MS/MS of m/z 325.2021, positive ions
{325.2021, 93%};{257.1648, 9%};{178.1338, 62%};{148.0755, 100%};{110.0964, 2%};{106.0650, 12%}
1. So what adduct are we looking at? [M+H]+
2. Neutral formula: C19H24N4O
3. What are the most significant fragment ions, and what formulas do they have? 178.1338 C10H16N3+, 148.0755 C9H10NO+, 106.0650 C7H8N+
4. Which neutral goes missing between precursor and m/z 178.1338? C9H9NO
5. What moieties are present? amide, tertiary amine, benzene ring, piperidine, pyrrolidine, pyrazole
6. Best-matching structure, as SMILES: CC(=O)Nc1ccc(CN2C3CCC2CC(n2cccn2)C3)cc1
7. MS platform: Orbitrap ID-X
8. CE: NCE 20
